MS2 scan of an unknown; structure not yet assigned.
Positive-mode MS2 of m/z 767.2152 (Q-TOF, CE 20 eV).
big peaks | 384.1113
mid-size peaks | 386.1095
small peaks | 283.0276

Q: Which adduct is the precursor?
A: [2M+H]+
Q: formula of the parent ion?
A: C40H37Cl2N6O6+
Q: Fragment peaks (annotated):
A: 384.1113 C20H19ClN3O3+
Q: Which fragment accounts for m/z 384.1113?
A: C20H19ClN3O3+
Q: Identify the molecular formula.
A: C20H18ClN3O3
Q: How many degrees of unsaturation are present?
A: 13
Q: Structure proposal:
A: CC1(O)CCN(C(=O)c2ccccc2-c2nc(-c3cccc(Cl)c3)no2)C1
